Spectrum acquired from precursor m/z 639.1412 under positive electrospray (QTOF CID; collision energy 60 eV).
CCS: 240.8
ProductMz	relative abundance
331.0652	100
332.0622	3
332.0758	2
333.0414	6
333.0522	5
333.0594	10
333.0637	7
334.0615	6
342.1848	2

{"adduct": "[2M+Na]+", "neutral_mass": "308.0750", "formula": "C15H17ClN2OS", "rdbe": "8", "smiles": "c1csc(CCNC(=O)C(C)(C)c2ccccc2Cl)n1"}
